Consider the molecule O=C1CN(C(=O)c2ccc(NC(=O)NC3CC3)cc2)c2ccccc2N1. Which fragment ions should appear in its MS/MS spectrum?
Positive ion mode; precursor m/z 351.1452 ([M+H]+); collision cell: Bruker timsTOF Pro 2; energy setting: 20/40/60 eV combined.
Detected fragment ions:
90.0343 6 C6H4N+
92.0498 33 C6H6N+
118.0288 4 C7H4NO+
120.0449 100 C7H6NO+
146.0242 33 C8H4NO2+
203.0818 37 C11H11N2O2+
294.0879 9 C16H12N3O3+
351.1446 16 C19H19N4O3+
Ion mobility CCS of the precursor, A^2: 189.0
